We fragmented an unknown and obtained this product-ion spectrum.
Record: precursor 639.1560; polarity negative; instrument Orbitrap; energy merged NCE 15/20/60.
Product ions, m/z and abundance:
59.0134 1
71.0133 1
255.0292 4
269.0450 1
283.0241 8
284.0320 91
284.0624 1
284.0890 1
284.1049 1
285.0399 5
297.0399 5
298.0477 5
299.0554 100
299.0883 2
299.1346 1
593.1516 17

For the [M+HCOO]- case the neutral comes to 639.1560 - 44.9982 = 594.1578 Da.
Candidates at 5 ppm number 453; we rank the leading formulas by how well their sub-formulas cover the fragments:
C32H23F5N2O4 0.0 ppm, 93%
C38H24F2N2OS +0.1 ppm, 93%
C25H26N10O4S2 -0.3 ppm, 93%
C30H20F2N8O4 +0.4 ppm, 93%
C27H30O15 -1.1 ppm, 92%
Fragment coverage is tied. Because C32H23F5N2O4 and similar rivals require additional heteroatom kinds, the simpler C27H30O15 is chosen (-1.1 ppm; RDBE 13).
Peak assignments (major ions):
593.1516 C27H29O15-, loss of formic acid from the adduct (CH2O2)
299.0554 C16H11O6-, loss of C12H20O11
298.0477 C16H10O6-, loss of C12H21O11
297.0399 C16H9O6-, loss of C12H22O11
285.0399 C15H9O6-, loss of C13H22O11
284.0320 C15H8O6-, loss of C13H23O11
283.0241 C15H7O6-, loss of C13H24O11
Which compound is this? 3'-Methoxyapiin, C27H30O15, SMILES COc1cc(-c2cc(=O)c3c(O)cc(OC4OC(CO)C(O)C(O)C4OC4OCC(O)(CO)C4O)cc3o2)ccc1O.
Natural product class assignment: Shikimates and Phenylpropanoids / Flavonoids
